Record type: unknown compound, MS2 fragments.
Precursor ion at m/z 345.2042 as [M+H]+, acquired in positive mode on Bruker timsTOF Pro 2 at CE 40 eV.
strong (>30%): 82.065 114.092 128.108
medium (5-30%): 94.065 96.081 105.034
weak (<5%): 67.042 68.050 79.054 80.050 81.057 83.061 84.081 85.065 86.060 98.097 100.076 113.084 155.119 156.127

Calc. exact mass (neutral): 344.1961. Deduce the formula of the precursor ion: C17H25N6O2+. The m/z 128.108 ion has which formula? C7H14NO+. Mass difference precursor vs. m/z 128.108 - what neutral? C10H11N5O. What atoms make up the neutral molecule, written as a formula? C17H24N6O2. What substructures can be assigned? amide; methoxy; tertiary amine; benzene ring; pyrrolidine. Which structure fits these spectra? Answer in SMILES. c1cccc(-c2nnn(CC(=O)N(C)CC3CC(OC)CN3C)n2)c1.
